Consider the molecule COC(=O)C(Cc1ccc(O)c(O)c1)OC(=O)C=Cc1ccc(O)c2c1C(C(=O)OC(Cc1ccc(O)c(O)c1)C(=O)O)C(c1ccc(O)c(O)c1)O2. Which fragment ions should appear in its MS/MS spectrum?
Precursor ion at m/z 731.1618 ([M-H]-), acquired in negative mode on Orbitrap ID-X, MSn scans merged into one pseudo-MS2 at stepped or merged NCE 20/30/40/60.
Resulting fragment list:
109.0293 ... 19
117.0347 ... 11
129.0346 ... 10
137.0245 ... 7
145.0294 ... 9
147.0451 ... 13
173.0240 ... 8
185.0240 ... 34
201.0189 ... 59
221.0605 ... 11
248.0476 ... 9
249.0554 ... 17
265.0502 ... 7
277.0501 ... 10
279.0294 ... 14
293.0452 ... 18
295.0606 ... 45
321.0395 ... 100
339.0503 ... 19
533.1082 ... 8
